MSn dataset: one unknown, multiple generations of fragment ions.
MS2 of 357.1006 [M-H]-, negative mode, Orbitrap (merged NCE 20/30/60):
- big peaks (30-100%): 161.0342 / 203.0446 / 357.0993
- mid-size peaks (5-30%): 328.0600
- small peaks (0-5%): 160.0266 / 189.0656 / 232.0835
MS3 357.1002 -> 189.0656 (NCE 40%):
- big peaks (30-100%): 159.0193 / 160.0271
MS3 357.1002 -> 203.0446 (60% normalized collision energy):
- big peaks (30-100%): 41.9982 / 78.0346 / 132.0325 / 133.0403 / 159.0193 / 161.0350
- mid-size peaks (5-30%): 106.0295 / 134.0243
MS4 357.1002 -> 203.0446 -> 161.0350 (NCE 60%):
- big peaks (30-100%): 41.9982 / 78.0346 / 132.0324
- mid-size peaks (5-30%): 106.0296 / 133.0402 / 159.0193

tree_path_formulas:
C19H18ClN2O3- -(C9H9ClO)-> C10H9N2O2-
C19H18ClN2O3- -(C9H11Cl)-> C10H7N2O3- -(C2H2O)-> C8H5N2O2-
1. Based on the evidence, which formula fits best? C19H19ClN2O3
2. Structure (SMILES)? CCOc1ccc2c(c1)C(NC(C)=O)C(=O)N2Cc1cccc(Cl)c1
